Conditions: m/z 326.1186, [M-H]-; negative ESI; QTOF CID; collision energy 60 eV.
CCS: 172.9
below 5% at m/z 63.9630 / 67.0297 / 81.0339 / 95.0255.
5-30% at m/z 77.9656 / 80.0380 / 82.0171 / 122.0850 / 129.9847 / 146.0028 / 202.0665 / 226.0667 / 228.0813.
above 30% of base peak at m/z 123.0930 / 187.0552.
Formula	C14H21N3O4S
Smiles	c1nc(S(=O)(=O)N2C3CCC2C(C(=O)O)C3)cn1CC(C)C
